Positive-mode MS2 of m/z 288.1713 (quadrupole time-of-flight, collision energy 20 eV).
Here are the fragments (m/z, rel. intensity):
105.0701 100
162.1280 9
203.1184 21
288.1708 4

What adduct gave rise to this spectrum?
[M+H]+
Possible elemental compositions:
C16H21N3O2 (+2.3 ppm), C14H26NO3P (-3.5 ppm), C10H23F2N3O4 (-5.7 ppm), C13H25N3O2S (-9.5 ppm); 14 CHNOPSFCl formulas within 10 ppm
Molecular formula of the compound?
C16H21N3O2
Which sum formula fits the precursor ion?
C16H22N3O2+
Exercise: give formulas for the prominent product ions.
203.1184 C12H15N2O+; 162.1280 C11H16N+; 105.0701 C8H9+
Compound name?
N-(3-methyl-1,2-oxazol-5-yl)-2-{methyl[(4-methylphenyl)methyl]amino}propanamide
SMILES:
Cc1ccc(CN(C)C(C)C(=O)Nc2cc(C)no2)cc1
